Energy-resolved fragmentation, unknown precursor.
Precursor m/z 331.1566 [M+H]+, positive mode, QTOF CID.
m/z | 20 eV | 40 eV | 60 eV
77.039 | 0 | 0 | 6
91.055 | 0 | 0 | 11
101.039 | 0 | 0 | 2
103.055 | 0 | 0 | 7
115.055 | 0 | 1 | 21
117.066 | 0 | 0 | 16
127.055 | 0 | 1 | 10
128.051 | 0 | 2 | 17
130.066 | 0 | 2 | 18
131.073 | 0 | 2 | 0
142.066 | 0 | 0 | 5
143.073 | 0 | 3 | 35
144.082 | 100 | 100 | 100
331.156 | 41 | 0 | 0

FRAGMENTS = 144.082 C10H10N+; 143.073 C10H9N+; 130.066 C9H8N+; 128.051 C9H6N+; 127.055 C10H7+; 115.055 C9H7+
FORMULA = C20H18N4O
SMILES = Cc1cc2ccccc2n1CC(=O)Nc1ccc(-c2cc[nH]n2)cc1
